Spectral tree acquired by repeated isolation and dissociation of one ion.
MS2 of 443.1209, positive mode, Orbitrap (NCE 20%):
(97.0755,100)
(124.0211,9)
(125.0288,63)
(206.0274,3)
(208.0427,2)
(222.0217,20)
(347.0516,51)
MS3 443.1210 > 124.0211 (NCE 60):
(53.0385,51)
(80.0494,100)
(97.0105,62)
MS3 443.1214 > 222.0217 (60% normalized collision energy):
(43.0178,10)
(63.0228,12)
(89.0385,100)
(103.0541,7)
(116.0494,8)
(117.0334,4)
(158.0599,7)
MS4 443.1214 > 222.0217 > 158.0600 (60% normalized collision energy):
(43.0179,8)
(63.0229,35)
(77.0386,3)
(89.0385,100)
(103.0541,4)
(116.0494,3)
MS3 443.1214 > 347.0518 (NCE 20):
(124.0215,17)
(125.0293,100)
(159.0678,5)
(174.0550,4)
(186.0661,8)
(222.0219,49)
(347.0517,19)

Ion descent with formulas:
C21H23N4O3S2+ -(C15H17N3O3S)-> C6H6NS+
C21H23N4O3S2+ -(C11H15N3S)-> C10H8NO3S+ -(O2S)-> C10H8NO+
C21H23N4O3S2+ -(C5H8N2)-> C16H15N2O3S2+
ADDUCT	[M+H]+
FORMULA	C21H22N4O3S2
SMILES	S(=O)(=O)(NCC(c1cccs1)n1nc(C)cc1C)c1ccc(-c2coc(C)n2)cc1
